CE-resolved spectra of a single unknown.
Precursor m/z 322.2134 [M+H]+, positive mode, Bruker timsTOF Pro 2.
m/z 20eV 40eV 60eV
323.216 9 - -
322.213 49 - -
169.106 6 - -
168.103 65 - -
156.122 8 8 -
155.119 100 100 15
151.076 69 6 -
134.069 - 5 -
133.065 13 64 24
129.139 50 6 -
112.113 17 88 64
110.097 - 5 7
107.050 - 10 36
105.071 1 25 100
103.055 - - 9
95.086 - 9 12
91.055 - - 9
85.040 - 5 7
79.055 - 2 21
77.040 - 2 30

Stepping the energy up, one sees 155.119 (C8H15N2O+) lose its lead to 105.071 (C8H9+).
Question: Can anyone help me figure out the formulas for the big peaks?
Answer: 168.103 C9H14NO2+; 155.119 C8H15N2O+; 151.076 C9H11O2+; 133.065 C9H9O+; 129.139 C7H17N2+; 112.113 C7H14N+; 107.050 C7H7O+; 105.071 C8H9+
Question: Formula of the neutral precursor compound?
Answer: C17H27N3O3
Question: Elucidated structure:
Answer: O=C(NCc1ccccc1OCCO)NCC1CCCCCN1
